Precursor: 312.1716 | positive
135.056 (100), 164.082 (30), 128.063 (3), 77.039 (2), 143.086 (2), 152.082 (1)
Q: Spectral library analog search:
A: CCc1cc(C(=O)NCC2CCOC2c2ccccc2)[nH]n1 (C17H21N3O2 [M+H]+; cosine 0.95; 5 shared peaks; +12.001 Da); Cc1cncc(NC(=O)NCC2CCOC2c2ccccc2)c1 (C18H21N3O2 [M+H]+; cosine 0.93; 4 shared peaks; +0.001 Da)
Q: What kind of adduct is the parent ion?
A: [M+H]+
Q: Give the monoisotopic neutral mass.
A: 311.1634
Q: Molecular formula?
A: C18H21N3O2
Q: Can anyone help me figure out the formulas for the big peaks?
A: 164.082 C8H10N3O+, 135.056 C7H7N2O+
Q: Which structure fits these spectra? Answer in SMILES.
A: O=C(NCC1CCOC1c1ccccc1)c1n[nH]c2c1CCC2
Q: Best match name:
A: N-{[(2S,3R)-2-phenyloxolan-3-yl]methyl}-1H,4H,5H,6H-cyclopenta[c]pyrazole-3-carboxamide
Q: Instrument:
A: Bruker timsTOF Pro 2
Q: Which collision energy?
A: stepped 20/40/60 eV
Q: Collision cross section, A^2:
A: 174.5
